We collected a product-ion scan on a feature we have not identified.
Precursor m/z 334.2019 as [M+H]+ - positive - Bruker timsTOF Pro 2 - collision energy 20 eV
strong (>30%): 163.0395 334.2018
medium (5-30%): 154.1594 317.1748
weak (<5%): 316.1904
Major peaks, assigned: 317.1748 C19H25O4+; 316.1904 C19H26NO3+; 163.0395 C9H7O3+; 154.1594 C10H20N+. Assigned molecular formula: C19H27NO4. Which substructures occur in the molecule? amide, alcohol, benzene ring. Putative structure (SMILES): O=C(NCC(CO)CC1CCCCC1)c1ccc2c(c1)OCCO2. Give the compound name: N-[2-(cyclohexylmethyl)-3-hydroxypropyl]-2,3-dihydro-1,4-benzodioxine-6-carboxamide.
